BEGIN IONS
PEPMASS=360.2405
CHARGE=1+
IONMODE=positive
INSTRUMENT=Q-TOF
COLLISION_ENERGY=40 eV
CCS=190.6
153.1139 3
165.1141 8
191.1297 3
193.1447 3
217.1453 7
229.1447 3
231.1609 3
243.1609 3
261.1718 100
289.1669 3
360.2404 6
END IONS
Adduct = [M+H]+
Precursor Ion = C19H30N5O2+
Fragments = 261.1718 C14H21N4O+, 217.1453 C12H17N4+, 193.1447 C10H17N4+, 191.1297 C10H15N4+, 165.1141 C8H13N4+, 153.1139 C7H13N4+
Formula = C19H29N5O2
Rdbe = 8
Groups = amide; aniline nitrogen; pyrrolidine
Smiles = CCc1nnc(N2CC3COCCC3(C(=O)N3CCCC3)C2)nc1CC
